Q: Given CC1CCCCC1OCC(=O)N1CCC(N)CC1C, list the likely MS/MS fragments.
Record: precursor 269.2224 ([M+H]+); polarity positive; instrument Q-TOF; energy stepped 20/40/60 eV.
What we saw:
30-100%	173.129 [C8H17N2O2+],98.097 [C6H12N+],156.103 [C8H14NO2+]
5-30%	269.223 [C15H29N2O2+],97.102 [C7H13+]
